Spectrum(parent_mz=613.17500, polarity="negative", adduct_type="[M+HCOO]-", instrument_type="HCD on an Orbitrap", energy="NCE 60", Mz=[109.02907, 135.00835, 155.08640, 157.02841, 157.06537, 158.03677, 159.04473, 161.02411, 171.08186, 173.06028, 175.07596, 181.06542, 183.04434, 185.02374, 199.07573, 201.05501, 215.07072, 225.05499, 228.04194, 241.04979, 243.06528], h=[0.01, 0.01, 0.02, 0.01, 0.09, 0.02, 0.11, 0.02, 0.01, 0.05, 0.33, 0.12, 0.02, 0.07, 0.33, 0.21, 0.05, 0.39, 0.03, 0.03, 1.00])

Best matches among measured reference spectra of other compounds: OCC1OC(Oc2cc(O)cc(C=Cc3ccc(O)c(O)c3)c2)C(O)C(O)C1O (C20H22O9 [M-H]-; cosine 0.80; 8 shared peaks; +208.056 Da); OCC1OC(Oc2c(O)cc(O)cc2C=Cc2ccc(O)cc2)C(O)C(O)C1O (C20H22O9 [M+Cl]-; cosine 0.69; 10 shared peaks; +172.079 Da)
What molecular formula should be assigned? C26H32O14
Major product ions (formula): 243.06528 C14H11O4-, 225.05499 C14H9O3-, 199.07573 C13H11O2-
Ring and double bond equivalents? 11
Predicted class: Stilbenes / Stilbene glycosides
Pathway/superclass/class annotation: Shikimates and Phenylpropanoids > Stilbenoids
Resolved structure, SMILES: OCC1OC(Oc2cc(O)cc(C=Cc3ccc(OC4OC(CO)C(O)C(O)C4O)cc3O)c2)C(O)C(O)C1O
Give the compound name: Mulberroside A
Known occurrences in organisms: Morus alba, Morus nigra, Morus lhou
